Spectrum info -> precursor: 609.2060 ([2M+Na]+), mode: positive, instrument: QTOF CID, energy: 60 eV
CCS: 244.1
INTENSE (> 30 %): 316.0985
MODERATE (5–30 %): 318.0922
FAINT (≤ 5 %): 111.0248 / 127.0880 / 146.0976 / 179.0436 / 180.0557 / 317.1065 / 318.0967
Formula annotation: C15H19NO3S. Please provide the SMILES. OC(=O)C1CCN(C(=O)c2cc3c(s2)CCC(C)C3)C1.
